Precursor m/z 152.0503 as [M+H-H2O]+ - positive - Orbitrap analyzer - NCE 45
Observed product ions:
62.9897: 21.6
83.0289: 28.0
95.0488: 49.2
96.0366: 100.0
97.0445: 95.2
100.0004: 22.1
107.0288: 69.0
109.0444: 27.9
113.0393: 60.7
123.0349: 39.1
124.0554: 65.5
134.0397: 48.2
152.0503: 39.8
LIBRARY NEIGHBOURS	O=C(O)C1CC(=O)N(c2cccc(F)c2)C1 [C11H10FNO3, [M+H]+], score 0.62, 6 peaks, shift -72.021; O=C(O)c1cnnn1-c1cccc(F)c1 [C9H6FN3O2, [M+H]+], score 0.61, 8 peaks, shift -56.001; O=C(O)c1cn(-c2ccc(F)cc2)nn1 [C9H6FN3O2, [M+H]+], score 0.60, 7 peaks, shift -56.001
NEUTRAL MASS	169.0539
FORMULA	C8H8FNO2
FRAGMENTS	124.0554 C7H7FN+; 113.0393 C6H6FO+; 107.0288 C7H4F+; 97.0445 C6H6F+; 96.0366 C6H5F+
DIAGNOSTIC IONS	109.0444 = fluorobenzyl
RDBE	5
GROUPS	carboxylic acid, aniline nitrogen, benzene ring, aryl fluoride
SMILES	CNc1ccc(F)cc1C(=O)O
